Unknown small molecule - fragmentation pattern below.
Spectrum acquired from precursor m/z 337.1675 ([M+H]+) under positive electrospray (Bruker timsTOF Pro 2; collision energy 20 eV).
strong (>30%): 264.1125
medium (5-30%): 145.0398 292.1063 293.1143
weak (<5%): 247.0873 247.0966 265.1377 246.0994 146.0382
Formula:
C19H20N4O2
Assigned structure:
CN(C)C(=O)C(Cc1ccccc1)NC(=O)c1cccc2cn[nH]c12
